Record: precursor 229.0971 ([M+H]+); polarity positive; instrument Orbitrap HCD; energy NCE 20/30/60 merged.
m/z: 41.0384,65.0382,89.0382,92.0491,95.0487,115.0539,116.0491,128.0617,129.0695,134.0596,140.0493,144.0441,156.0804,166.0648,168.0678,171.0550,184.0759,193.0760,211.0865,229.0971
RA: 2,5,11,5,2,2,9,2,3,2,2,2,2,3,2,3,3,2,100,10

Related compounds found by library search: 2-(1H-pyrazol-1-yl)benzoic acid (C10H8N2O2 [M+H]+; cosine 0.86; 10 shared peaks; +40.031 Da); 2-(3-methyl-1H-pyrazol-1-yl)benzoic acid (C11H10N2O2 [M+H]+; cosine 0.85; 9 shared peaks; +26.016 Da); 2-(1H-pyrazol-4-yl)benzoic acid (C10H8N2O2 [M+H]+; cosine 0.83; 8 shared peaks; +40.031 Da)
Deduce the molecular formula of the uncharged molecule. C13H12N2O2
Best-matching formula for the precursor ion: C13H13N2O2+
Annotate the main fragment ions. 211.0865 C13H11N2O+, 92.0491 C6H6N+, 89.0382 C7H5+
Inferred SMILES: O=C(O)c1ccccc1-n1ccc(C2CC2)n1
